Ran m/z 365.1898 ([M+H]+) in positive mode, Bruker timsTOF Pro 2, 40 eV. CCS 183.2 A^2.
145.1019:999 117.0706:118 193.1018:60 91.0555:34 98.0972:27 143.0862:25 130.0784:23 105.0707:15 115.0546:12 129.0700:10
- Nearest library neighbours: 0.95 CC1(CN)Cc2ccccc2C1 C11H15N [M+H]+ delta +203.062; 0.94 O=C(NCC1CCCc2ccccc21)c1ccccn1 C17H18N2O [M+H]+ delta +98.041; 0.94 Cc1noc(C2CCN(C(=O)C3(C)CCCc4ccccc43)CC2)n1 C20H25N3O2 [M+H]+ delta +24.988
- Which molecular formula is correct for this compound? C19H28N2O3S
- Which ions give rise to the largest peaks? 145.1019 C11H13+, 117.0706 C9H9+, 91.0555 C7H7+
- Substructures: amide; sulfonamide; benzene ring; piperidine
- Putative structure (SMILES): CC1(C(=O)N2CCC(CNS(C)(=O)=O)CC2)CCc2ccccc2C1
